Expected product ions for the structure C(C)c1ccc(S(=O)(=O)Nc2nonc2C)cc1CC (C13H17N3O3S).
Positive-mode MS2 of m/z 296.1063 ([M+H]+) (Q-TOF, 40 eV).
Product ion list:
[{77.0388, 53}(C6H5+) {79.0543, 88} {91.0546, 262}(C7H7+) {103.0546, 82}(C8H7+) {105.0703, 999}(C8H9+) {117.0702, 37}(C9H9+) {118.0780, 25}(C9H10+) {131.0860, 61}(C10H11+) {133.1016, 195}(C10H13+) {161.1074, 33}]
CCS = 169.3
